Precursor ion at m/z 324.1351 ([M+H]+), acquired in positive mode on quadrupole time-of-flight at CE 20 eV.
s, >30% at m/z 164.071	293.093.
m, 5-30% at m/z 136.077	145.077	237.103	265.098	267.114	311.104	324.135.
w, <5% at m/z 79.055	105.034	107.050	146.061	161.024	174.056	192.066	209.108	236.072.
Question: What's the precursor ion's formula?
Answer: C18H18N3O3+
Question: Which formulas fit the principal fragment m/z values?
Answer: 293.093 C17H13N2O3+; 267.114 C16H15N2O2+; 265.098 C16H13N2O2+; 237.103 C15H13N2O+; 209.108 C14H13N2+; 164.071 C9H10NO2+; 145.077 C9H9N2+; 136.077 C8H10NO+
Question: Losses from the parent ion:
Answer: CH5N (methylamine) to 293.093
Question: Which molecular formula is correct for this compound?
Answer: C18H17N3O3
Question: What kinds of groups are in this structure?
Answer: amide, benzene ring
Question: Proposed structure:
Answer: CNC(=O)c1cccc(OCc2nc(-c3cccc(C)c3)no2)c1
